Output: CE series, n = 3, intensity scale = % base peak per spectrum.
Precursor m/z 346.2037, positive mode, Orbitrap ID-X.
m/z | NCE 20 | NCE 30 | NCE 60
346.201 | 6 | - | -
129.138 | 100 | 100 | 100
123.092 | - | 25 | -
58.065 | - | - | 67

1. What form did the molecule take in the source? [M+H]+
2. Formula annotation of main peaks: 129.138 C7H17N2+, 123.092 C7H11N2+, 58.065 C3H8N+
3. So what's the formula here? C18H24FN5O
4. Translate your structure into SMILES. CCN1CCCN(C(=O)Nc2cnn(-c3ccccc3F)c2C)CC1
